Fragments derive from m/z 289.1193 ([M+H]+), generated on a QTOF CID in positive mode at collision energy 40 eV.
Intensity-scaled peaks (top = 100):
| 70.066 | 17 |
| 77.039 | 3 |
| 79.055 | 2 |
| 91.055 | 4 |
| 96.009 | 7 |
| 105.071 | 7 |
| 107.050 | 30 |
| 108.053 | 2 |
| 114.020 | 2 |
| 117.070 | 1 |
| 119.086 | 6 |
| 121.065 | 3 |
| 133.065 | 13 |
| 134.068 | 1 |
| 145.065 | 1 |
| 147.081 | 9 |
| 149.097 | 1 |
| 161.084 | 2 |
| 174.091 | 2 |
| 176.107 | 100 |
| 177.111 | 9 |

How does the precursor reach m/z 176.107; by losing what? C4H3NO3
MolecularFormula: C15H16N2O4
Which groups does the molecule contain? carboxylic acid; tertiary amine; benzene ring
SMILES: CC1CN(Cc2nc(C(=O)O)co2)Cc2ccccc2O1
